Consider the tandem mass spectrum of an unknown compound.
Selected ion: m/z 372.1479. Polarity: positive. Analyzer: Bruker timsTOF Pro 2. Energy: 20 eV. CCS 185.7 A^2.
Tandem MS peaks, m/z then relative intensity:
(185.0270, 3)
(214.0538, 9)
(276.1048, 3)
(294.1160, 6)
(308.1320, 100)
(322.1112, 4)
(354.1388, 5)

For [M+H]+ the neutral molecule weighs 372.1479 - 1.0073 = 371.1406.
Taking C17H25NO6S from the 77 candidates at 10 ppm (+1.0 ppm error, RDBE 6).
Annotated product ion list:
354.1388 C17H24NO5S+, loss of water (H2O)
322.1112 C16H20NO4S+, loss of CH6O2
308.1320 C16H22NO3S+, loss of CH4O3
294.1160 C15H20NO3S+, loss of C2H6O3
214.0538 C9H12NO3S+, loss of C8H14O3
185.0270 C8H9O3S+, loss of C9H17NO3
Fragment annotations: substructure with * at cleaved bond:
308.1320 *C(C)(C)C1(*)CCN(S(=O)(=O)c2cccc(COC)c2)CC1
294.1160 *Cc1cccc(S(=O)(=O)N2CCC(O)(C(*)(C)C)CC2)c1
185.0270 *S(=O)(=O)c1cccc(COC)c1
It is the C17H25NO6S compound drawn as COCc1cccc(S(=O)(=O)N2CCC(O)(C(C)(C)C(=O)O)CC2)c1.
